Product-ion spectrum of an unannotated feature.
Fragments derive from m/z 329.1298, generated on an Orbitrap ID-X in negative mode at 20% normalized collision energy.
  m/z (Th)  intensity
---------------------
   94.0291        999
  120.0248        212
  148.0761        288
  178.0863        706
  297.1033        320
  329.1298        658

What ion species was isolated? [M-H]-
Anyone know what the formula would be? C18H19FN2O3
Q: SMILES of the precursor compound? COc1cc(=O)n2c(c1C(=O)NCc1ccc(F)cc1)CCCC2
